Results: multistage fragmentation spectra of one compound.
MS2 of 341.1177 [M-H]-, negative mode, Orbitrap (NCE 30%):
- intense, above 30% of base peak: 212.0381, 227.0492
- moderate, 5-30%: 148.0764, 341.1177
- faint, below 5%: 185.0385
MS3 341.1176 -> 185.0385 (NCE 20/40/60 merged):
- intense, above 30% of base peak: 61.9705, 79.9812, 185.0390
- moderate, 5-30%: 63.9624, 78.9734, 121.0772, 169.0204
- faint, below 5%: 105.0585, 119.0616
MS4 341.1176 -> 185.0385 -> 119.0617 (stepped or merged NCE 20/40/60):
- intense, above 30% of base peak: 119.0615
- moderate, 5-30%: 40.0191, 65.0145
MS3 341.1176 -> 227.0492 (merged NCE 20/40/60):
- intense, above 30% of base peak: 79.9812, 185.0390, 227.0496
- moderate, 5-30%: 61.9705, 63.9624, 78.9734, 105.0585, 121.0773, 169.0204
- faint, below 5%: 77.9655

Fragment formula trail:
C15H21N2O5S- -(C8H12O3)-> C7H9N2O2S-
C15H21N2O5S- -(C6H10O2)-> C9H11N2O3S-
Q: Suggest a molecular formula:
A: C15H22N2O5S
Q: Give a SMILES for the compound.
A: CC(=O)Nc1cc(S(=O)(=O)NC(CC(C)C)C(=O)O)ccc1C
